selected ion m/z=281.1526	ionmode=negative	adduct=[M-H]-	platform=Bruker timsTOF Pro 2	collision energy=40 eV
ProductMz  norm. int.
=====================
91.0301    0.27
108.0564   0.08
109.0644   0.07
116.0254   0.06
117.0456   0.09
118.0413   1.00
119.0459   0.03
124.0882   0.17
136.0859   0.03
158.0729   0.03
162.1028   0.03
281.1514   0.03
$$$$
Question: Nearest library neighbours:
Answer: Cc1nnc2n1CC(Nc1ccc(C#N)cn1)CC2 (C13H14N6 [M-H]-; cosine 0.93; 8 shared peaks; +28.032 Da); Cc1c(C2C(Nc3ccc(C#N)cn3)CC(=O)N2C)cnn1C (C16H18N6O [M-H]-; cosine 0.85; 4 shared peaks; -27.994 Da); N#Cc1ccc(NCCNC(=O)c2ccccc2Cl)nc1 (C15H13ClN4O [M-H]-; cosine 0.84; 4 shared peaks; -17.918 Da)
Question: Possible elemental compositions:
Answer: C15H18N6 (+2.1 ppm), C11H23FN2O5 (+2.8 ppm), C11H26N2O4S (-5.1 ppm), C9H20F2N6O2 (-6.0 ppm), C19H22O2 (-7.5 ppm); 19 CHNOPSFCl formulas within 10 ppm
Question: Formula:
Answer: C15H18N6
Question: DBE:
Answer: 10
Question: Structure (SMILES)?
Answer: CC(C)c1nnc2n1CC(Nc1ccc(C#N)cn1)CC2
